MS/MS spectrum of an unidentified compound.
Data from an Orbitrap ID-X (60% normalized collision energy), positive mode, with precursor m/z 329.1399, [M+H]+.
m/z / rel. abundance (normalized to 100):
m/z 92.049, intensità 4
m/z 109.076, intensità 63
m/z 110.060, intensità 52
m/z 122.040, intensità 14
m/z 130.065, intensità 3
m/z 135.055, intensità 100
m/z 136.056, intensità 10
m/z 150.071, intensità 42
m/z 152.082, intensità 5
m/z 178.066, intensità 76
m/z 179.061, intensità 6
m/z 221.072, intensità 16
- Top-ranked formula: C17H17FN4O2
- Tentative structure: Cc1cccnc1NC(=O)NC1CC(=O)N(c2cccc(F)c2)C1
